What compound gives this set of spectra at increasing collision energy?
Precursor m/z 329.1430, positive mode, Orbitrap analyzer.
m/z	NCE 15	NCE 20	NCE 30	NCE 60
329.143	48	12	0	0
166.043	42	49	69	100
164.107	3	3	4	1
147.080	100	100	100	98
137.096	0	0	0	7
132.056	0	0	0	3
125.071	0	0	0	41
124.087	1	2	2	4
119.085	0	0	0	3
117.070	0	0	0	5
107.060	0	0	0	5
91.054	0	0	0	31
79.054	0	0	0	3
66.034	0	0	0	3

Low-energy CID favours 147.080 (C10H11O+), whereas high-energy CID favours 166.043 (C7H8N3S+).
Adduct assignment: [M+H]+
Formula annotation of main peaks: 166.043 C7H8N3S+, 147.080 C10H11O+, 91.054 C7H7+
Molecular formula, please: C17H20N4OS
Can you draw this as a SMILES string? Cc1cc(C)nc(NC(=S)NC(=O)c2ccc(C(C)C)cc2)n1
